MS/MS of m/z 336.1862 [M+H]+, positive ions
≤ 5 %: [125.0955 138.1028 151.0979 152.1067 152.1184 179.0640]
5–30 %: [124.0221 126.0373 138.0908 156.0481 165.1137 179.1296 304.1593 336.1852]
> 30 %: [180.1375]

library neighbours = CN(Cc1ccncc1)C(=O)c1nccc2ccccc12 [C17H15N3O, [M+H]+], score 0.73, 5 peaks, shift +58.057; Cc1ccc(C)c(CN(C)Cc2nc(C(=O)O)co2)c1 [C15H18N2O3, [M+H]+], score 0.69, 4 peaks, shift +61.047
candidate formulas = C16H25N5OS (+2.8 ppm), C13H23F2N5O3 (+6.0 ppm), C18H26ClN3O (+7.4 ppm), C13H21N9O2 (-8.6 ppm); 27 CHNOPSFCl formulas within 10 ppm
formula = C16H25N5OS
fragments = 304.1593 C15H22N5S+, 179.1296 C9H15N4+, 165.1137 C8H13N4+, 156.0481 C7H10NOS+, 126.0373 C6H8NS+, 124.0221 C6H6NS+
neutral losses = CH4O (methanol) to 304.1593
groups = methoxy, tertiary amine, thiazole
smiles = n1c(CN2CCn3c(nnc3C(C)(C)C)C2)csc1C(C)OC
instrument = Bruker timsTOF Pro 2
collision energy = 40 eV
ccs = 173.8
